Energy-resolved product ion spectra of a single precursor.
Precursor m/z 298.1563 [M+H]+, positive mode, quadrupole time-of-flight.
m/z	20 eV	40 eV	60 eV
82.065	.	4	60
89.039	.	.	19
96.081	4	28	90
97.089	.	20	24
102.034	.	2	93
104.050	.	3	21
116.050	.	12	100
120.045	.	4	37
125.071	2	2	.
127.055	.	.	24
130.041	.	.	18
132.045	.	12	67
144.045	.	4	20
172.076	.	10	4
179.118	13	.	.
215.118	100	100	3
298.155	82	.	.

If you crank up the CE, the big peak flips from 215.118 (C13H15N2O+) to 116.050 (C8H6N+).
formula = C17H19N3O2
smiles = Cc1cc(CN2CCC(Oc3ccc(C#N)cc3)CC2)no1
name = 4-({1-[(5-methyl-1,2-oxazol-3-yl)methyl]piperidin-4-yl}oxy)benzonitrile
